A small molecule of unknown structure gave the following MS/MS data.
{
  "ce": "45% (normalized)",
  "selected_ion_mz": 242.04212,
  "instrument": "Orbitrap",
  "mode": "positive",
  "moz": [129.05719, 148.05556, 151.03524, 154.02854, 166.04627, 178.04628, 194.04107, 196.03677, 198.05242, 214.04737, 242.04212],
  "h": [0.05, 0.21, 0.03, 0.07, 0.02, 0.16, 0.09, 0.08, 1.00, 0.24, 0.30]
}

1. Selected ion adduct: [M+H]+
2. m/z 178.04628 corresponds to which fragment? C10H6F2N+
3. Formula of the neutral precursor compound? C11H6F3NO2
4. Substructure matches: carboxylic acid; benzene ring; pyridine; trifluoromethyl
5. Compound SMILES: c12ccccc1ncc(C(=O)O)c2C(F)(F)F
